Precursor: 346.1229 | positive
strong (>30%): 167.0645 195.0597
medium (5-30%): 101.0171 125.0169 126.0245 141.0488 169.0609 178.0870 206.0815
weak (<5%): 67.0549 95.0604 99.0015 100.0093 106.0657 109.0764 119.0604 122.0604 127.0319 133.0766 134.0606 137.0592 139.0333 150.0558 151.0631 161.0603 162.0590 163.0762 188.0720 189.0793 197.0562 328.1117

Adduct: [M+H]+
Formula: C17H19N3O3S
Smiles: CC(Sc1nccn1C1CC1)C(=O)Nc1ccc2c(c1)OCCO2
Instrument: Bruker timsTOF Pro 2
Collision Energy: 40 eV
Ccs: 185.9
